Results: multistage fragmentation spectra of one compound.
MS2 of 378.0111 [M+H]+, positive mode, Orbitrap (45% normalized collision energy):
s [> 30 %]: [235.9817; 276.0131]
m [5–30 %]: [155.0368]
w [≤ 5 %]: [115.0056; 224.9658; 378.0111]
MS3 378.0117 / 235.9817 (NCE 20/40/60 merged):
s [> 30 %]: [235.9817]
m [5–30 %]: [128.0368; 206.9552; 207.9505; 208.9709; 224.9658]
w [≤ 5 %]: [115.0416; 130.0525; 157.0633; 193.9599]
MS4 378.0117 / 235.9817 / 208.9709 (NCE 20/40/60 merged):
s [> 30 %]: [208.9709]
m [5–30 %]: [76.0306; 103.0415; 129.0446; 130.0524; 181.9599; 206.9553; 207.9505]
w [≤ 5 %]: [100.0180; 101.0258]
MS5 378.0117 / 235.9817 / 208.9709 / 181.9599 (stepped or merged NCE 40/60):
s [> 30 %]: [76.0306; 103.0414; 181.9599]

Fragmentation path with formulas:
C15H14BrClN5+, minus C6H7ClN2 gives C9H7BrN3+, minus CHN gives C8H6BrN2+, minus CHN gives C7H5BrN+
1. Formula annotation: C15H13BrClN5
2. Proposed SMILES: Clc1cnn(CC2CN(c3ncc4cc(Br)ccc4n3)C2)c1
